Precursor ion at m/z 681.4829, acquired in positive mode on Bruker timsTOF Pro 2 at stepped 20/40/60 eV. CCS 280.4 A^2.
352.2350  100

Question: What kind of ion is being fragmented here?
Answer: [2M+Na]+
Question: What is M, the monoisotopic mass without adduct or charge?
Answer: 329.2467
Question: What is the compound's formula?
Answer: C20H31N3O
Question: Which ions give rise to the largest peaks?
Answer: 352.2350 C20H31N3NaO+
